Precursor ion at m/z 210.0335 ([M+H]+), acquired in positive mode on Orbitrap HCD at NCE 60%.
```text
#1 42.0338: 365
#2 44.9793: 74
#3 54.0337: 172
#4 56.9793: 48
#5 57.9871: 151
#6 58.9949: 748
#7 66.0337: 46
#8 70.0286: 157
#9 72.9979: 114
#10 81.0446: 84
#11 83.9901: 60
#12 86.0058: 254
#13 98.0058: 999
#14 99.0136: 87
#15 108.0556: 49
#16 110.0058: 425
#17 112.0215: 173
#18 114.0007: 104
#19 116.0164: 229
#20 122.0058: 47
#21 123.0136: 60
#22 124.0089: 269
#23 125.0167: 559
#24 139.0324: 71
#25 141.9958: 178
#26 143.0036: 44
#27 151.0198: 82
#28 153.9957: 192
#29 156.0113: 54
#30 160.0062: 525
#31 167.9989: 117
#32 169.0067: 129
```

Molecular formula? C8H7N3O2S. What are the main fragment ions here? 114.0007 C4H4NOS+, 86.0058 C3H4NS+, 81.0446 C4H5N2+. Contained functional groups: carboxylic acid, pyrazole, thiazole. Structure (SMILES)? Cn1cc(-c2ncc(C(=O)O)s2)cn1.
